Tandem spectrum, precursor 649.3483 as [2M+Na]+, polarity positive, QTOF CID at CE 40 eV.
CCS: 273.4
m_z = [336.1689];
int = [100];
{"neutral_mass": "313.1790", "formula": "C18H23N3O2", "fragments": "336.1689 C18H23N3NaO2+"}
